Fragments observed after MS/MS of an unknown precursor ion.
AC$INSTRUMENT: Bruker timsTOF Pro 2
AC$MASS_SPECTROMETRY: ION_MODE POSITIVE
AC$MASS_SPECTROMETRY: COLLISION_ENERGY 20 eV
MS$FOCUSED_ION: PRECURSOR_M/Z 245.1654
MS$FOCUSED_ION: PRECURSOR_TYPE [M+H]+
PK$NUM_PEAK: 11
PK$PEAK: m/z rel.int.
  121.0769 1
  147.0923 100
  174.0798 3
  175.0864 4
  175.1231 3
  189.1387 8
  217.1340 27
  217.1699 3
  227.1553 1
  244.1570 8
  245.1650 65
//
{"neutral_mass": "244.1576", "precursor_ion": "C15H21N2O+", "fragments": "244.1570 C15H20N2O+, 217.1340 C13H17N2O+, 189.1387 C12H17N2+, 175.1231 C11H15N2+, 175.0864 C10H11N2O+, 147.0923 C9H11N2+", "neutral_losses": "C2H4 (ethylene) to 217.1340", "formula": "C15H20N2O", "rdbe": "7", "groups": "amide, aniline nitrogen, benzene ring", "smiles": "CC(C(=O)Nc1ccc2c(c1)CCCN2)C1CC1", "name": "2-cyclopropyl-N-(1,2,3,4-tetrahydroquinolin-6-yl)propanamide"}
